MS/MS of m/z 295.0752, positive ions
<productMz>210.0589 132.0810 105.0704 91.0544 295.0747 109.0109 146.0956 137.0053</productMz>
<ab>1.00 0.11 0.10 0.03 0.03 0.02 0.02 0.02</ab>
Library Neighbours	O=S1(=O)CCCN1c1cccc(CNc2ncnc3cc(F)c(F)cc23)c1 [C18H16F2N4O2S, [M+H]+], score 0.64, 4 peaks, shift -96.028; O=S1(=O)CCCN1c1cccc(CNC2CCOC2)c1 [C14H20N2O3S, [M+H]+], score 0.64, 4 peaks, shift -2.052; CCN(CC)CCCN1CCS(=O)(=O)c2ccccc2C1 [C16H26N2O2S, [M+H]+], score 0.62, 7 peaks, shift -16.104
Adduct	[M+H-NH3]+
Neutral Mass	311.0940
Formula	C13H17N3O4S
Fragments	210.0589 C10H12NO2S+; 132.0810 C9H10N+; 91.0544 C7H7+
Smiles	NC(=O)NC(=O)CCN1CCS(=O)(=O)c2ccccc2C1
Instrument	Bruker timsTOF Pro 2
Collision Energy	20/40/60 eV combined
Ccs	161.9
